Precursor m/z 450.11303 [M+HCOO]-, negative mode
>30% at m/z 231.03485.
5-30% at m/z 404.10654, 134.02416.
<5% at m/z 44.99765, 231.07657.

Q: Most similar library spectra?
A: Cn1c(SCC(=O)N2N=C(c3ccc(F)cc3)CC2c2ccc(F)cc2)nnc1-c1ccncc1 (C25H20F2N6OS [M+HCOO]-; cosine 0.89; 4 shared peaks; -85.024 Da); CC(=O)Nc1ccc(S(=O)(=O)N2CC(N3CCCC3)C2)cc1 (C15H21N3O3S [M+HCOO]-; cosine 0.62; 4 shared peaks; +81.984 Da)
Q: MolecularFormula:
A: C22H19N3O3S
Q: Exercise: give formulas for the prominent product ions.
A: 404.10654 C22H18N3O3S-, 134.02416 C7H4NO2-
Q: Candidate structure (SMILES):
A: Cc1ccccc1-c1nnc(COc2ccc(NC(=O)Cc3cccs3)cc2)o1
Q: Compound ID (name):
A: N-(4-{[5-(2-METHYLPHENYL)-1,3,4-OXADIAZOL-2-YL]METHOXY}PHENYL)-2-(THIOPHEN-2-YL)ACETAMIDE
Q: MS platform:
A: Orbitrap ID-X
Q: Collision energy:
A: NCE 20
